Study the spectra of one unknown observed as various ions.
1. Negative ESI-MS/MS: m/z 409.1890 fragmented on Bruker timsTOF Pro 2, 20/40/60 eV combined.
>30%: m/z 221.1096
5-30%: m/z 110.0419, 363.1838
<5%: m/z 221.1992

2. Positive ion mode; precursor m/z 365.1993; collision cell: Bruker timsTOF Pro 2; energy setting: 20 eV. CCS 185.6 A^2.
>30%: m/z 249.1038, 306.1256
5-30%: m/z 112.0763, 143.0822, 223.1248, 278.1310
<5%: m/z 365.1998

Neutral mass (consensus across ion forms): 364.1908 from 409.1890 as [M+HCOO]-; 364.1920 from 365.1993 as [M+H]+
Composition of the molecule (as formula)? C18H25FN4O3
Major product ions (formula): from the [M+H]+ precursor, 306.1256 C15H17FN3O3+, 278.1310 C14H17FN3O2+, 249.1038 C13H14FN2O2+, 223.1248 C12H16FN2O+, 143.0822 C6H11N2O2+
Canonical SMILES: c1cc(NC(=O)C2CCN(C(=O)NCC(=O)N(C)CC)CC2)ccc1F
Name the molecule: N1-{[ethyl(methyl)carbamoyl]methyl}-N4-(4-fluorophenyl)piperidine-1,4-dicarboxamide
